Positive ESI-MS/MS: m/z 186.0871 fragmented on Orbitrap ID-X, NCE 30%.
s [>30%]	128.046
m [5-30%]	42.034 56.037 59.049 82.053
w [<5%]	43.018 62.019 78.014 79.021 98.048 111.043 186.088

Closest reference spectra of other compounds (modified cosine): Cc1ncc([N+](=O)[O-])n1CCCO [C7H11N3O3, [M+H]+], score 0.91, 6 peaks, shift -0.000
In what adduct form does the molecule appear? [M+H]+
Which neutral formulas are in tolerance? C5H13F2N3S (0.0 ppm), C7H11N3O3 (-1.2 ppm)
Which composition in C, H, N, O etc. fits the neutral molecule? C7H11N3O3
Which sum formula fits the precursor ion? C7H12N3O3+
Which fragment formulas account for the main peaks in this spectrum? 128.046 C4H6N3O2+; 82.053 C4H6N2+; 59.049 C3H7O+
Which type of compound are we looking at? Organoheterocyclic compounds > Azoles > Imidazoles
Best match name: Secnidazole
What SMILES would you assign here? Cc1ncc([N+](=O)[O-])n1CC(C)O
